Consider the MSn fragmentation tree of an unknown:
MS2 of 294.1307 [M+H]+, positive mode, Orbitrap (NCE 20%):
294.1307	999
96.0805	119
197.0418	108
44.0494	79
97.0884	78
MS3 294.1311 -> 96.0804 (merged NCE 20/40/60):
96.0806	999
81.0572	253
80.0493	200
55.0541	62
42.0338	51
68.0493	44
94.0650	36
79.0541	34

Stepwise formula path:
C19H20NS+ -(C13H10S)-> C6H10N+
Formula	C19H19NS
Smiles	CN1CCC(=C2c3ccccc3Sc3ccccc32)CC1
Name	pimethixene
